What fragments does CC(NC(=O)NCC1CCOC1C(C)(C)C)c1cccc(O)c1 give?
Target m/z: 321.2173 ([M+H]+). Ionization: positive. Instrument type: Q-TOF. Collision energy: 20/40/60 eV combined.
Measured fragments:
large (above 30% of base peak): 121.0657,158.1548,201.1604
medium (5-30%): 77.0392,81.0710,91.0549,93.0706,103.0549,123.1173,181.0981,193.0978,321.2180
